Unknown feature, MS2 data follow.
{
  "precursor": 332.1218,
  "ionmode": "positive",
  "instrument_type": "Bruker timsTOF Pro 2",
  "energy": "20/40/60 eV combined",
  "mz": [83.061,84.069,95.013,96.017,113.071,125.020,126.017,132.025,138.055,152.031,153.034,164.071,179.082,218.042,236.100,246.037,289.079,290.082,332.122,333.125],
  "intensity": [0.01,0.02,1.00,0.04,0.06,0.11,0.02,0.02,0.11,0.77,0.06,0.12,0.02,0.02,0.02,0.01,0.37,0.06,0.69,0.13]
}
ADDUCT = [M+H]+
FORMULA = C17H15F2N3O2
SMILES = C(#N)c1cc(CN2CCN(C(=O)c3ccco3)CC2)c(F)cc1F
